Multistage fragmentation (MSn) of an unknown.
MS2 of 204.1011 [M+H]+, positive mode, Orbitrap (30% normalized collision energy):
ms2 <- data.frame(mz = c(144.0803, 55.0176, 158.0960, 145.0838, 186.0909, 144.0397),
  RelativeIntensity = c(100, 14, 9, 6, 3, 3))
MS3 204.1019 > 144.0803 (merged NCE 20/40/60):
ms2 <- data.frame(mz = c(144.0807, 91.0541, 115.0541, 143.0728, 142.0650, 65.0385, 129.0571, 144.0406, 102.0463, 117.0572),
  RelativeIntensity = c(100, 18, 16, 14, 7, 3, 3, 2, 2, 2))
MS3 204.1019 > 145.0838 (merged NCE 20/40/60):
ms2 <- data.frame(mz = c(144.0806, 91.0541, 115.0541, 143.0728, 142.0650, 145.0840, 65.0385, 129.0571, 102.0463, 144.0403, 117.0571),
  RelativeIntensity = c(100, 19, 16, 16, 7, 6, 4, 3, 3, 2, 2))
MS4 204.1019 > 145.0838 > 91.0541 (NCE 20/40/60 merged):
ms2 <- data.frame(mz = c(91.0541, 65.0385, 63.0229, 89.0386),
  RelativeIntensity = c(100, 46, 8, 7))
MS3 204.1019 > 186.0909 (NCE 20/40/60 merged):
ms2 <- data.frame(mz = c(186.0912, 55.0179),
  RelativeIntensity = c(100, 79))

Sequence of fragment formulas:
C12H14NO2+ -(C2H4O2)-> C10H10N+
C12H14NO2+ -(H2O)-> C12H12NO+
Which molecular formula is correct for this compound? C12H13NO2. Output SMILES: Cc1cccc2c(CCC(=O)O)c[nH]c12.
